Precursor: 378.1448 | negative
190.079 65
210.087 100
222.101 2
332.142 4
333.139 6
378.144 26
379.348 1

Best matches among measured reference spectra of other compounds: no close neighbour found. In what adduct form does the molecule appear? [M+HCOO]-. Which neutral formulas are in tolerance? C15H19F4N3O (+0.5 ppm), C11H21FN7O2P (-3.7 ppm), C11H26F2N3O2PS (+4.4 ppm), C9H22ClF2N7O2 (-7.7 ppm), C19H24ClNO2 (-8.9 ppm); 47 CHNOPSFCl formulas within 10 ppm. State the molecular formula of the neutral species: C15H19F4N3O. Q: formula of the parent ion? C16H20F4N3O3-. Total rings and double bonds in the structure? 6. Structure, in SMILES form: O=C(NCCc1ccccc1F)NC1CCN(CC(F)(F)F)C1. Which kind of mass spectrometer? Bruker timsTOF Pro 2. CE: 20/40/60 eV combined. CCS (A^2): 185.7.
